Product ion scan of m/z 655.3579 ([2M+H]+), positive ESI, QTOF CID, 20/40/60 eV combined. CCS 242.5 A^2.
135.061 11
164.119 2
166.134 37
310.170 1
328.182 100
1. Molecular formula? C19H22FN3O
2. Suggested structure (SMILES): Cc1cc(C2CCN(C(=O)C3CCc4cc(F)ccc43)CC2)[nH]n1
